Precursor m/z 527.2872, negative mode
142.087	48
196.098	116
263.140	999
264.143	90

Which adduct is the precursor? [2M-H]-. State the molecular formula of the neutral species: C14H20N2O3. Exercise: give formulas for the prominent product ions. 263.140 C14H19N2O3-, 196.098 C10H14NO3-, 142.087 C7H12NO2-. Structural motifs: carboxylic acid; amide. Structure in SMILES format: C1CC(NC(=O)CCn2cccc2)CCC1C(=O)O. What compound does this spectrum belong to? 4-[3-(1H-pyrrol-1-yl)propanamido]cyclohexane-1-carboxylic acid. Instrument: Bruker timsTOF Pro 2. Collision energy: stepped 20/40/60 eV. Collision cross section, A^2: 231.3.
